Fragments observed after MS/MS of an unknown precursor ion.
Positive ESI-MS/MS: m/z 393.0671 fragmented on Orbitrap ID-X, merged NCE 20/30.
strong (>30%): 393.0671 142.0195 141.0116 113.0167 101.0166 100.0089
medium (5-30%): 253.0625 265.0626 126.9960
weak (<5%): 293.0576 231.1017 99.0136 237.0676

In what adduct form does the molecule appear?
[M+H]+
Exact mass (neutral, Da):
392.0598
The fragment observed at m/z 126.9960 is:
C4H3N2OS+
Which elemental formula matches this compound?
C18H17ClN2O4S
Calc. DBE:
11
Substructures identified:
amide; benzene ring; thiazole; aryl chloride
Name:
2-[(4-butyl-6-chloro-2-oxo-2H-chromen-7-yl)oxy]-N-(1,3-thiazol-2-yl)acetamide
Enter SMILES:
CCCCc1cc(=O)oc2cc(OCC(=O)Nc3nccs3)c(Cl)cc12
